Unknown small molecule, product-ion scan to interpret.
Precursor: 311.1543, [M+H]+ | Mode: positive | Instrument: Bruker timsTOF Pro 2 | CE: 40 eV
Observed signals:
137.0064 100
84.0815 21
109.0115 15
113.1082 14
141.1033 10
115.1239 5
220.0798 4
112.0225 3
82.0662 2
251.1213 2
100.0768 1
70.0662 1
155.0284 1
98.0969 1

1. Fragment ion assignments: 141.1033 C7H13N2O+, 137.0064 C7H5OS+, 113.1082 C6H13N2+, 109.0115 C6H5S+, 84.0815 C5H10N+
2. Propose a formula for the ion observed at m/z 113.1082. C6H13N2+
3. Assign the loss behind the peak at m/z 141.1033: C7H10N2OS
4. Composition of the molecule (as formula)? C14H22N4O2S
5. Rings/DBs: 6
6. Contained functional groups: amide, secondary amine, urea, piperidine, thiophene
7. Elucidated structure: CNC1CCCN(C(=O)CC(NC(N)=O)c2cccs2)C1
8. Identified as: {3-[3-(methylamino)piperidin-1-yl]-3-oxo-1-(thiophen-2-yl)propyl}urea
